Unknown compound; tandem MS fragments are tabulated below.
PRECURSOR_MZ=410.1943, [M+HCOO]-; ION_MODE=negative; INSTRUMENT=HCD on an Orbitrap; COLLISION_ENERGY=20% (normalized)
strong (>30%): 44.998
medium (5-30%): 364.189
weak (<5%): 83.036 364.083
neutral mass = 365.1964
precursor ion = C20H24N7O3-
fragments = 364.189 C19H22N7O-
neutral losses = CH2O2 (formic acid from the adduct) to 364.189
formula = C19H23N7O
rdbe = 12
groups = urea; benzene ring; piperidine; pyrazole
smiles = Cc1[nH]ncc1C1CCN(C(=O)Nc2cccc(-c3ncn(C)n3)c2)CC1
